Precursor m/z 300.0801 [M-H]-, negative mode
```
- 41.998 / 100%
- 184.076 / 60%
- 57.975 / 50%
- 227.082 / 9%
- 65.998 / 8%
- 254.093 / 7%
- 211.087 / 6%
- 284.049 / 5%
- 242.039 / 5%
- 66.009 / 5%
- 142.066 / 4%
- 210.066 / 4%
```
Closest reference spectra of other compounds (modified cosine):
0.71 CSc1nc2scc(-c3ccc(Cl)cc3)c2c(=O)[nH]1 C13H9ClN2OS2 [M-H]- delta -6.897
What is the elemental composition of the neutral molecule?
C15H15N3O2S
Which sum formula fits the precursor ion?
C15H14N3O2S-
Main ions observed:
284.049 C14H10N3O2S-, 254.093 C14H12N3O2-, 242.039 C12H8N3OS-, 211.087 C13H11N2O-, 41.998 CNO-
Informative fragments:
41.998 = cyanate
Identify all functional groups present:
lactam, thioether, benzene ring, pyrimidine
Output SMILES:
CSc1nc(=O)c2c([nH]1)NC(=O)CC2c1ccc(C)cc1
Which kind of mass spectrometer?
Orbitrap ID-X
Which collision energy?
NCE 60
